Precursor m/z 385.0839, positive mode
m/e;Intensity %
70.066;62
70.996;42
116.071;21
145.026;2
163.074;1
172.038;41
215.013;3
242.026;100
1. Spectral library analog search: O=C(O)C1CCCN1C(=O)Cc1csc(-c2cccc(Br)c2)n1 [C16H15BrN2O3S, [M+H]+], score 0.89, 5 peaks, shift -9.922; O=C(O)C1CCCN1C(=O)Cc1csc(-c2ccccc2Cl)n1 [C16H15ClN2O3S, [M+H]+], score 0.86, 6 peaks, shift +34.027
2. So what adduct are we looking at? [M+H]+
3. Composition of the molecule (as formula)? C17H15F3N2O3S
4. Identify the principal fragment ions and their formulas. 116.071 C5H10NO2+; 70.066 C4H8N+
5. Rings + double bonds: 10
6. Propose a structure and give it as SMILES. O=C(O)C1CCCN1C(=O)Cc1csc(-c2cccc(C(F)(F)F)c2)n1
7. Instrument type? Bruker timsTOF Pro 2
8. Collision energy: 60 eV
9. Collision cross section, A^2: 183.8
